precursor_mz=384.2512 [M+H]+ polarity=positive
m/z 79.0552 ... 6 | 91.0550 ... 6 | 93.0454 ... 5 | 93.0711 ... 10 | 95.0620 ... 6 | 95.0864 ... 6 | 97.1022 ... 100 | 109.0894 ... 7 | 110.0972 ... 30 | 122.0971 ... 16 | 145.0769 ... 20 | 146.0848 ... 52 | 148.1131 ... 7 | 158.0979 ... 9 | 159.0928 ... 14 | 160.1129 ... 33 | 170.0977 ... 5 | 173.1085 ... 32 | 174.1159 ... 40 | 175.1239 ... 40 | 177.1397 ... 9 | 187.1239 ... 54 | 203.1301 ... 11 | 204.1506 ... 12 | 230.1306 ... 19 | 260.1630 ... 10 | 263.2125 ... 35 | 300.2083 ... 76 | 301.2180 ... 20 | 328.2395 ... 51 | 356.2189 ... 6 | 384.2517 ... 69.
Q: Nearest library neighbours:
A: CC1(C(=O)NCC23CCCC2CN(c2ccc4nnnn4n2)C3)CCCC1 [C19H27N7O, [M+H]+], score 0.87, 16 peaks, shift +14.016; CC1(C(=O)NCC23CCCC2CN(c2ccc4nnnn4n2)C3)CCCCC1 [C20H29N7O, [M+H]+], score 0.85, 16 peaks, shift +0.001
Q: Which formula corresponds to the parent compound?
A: C20H29N7O
Q: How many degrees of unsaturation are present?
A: 10
Q: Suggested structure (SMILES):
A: C1(C(C)(C)C(=O)NCC23CCCC2CN(c2ccc4nnnn4n2)C3)CCC1
Q: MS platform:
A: Bruker timsTOF Pro 2
Q: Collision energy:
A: 40 eV
Q: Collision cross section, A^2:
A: 196.4
